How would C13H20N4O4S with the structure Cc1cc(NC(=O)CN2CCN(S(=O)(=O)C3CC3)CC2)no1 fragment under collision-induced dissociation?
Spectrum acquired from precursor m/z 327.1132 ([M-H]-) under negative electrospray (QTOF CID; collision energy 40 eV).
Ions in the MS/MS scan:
82.030 23 C4H4NO-
96.033 59 C4H4N2O-
96.037 12
97.041 100 C4H5N2O-
105.002 16 C3H5O2S-
163.052 5 C8H7N2O2-
229.062 5
271.088 14 C10H15N4O3S-
CCS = 173.1
